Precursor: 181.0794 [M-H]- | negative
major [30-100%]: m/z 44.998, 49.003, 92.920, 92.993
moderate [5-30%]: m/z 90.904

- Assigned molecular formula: C6H12F2N2O2
- Instrument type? Orbitrap ID-X
- CE: NCE 60
